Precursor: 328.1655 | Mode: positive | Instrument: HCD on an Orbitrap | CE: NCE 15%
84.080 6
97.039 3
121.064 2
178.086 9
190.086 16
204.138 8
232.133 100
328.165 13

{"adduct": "[M+H]+", "candidate_formulas": "C18H21N3O3 (-0.2 ppm), C14H25F3NO2P (+2.2 ppm), C13H24F3N3OS (-3.0 ppm), C13H21F4N3O2 (+3.8 ppm); 17 CHNOPSFCl formulas within 5 ppm", "formula": "C18H21N3O3", "smiles": "Cc1cccc(OCC(=O)N2CCC(Oc3cnccn3)CC2)c1"}
